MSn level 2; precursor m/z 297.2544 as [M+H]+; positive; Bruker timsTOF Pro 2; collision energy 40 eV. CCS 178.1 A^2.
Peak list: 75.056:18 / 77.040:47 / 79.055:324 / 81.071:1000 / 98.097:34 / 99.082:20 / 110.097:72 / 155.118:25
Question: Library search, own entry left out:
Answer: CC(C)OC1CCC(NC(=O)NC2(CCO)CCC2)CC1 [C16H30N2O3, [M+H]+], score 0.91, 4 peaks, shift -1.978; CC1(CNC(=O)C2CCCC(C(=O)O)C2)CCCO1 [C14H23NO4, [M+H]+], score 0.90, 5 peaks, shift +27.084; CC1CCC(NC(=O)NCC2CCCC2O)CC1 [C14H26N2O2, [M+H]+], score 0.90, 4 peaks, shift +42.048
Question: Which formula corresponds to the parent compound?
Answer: C17H32N2O2
Question: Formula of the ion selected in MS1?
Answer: C17H33N2O2+
Question: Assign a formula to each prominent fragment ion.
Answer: 110.097 C7H12N+, 98.097 C6H12N+, 81.071 C6H9+, 79.055 C6H7+, 77.040 C6H5+
Question: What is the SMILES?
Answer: CC(C)COC1CC(N(CC(N)=O)C2CCCC2)C1(C)C
